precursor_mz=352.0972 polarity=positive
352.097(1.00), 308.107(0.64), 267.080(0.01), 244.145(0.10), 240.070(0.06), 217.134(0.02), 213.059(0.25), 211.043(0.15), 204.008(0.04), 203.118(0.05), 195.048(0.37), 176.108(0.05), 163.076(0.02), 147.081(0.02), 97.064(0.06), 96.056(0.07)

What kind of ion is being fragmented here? [M+H]+
Neutral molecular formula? C15H17N3O5S
Top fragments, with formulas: 308.107 C14H18N3O3S+, 213.059 C10H13O3S+, 211.043 C10H11O3S+, 195.048 C10H11O2S+, 96.056 C4H6N3+
Identified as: 4-(2,2-dimethyl-2,3-dihydro-1-benzofuran-5-sulfonamido)-1-methyl-1H-pyrazole-5-carboxylic acid
Proposed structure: Cn1ncc(NS(=O)(=O)c2ccc3c(c2)CC(C)(C)O3)c1C(=O)O
Instrument: Bruker timsTOF Pro 2
Which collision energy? 20 eV
Collision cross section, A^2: 189.7
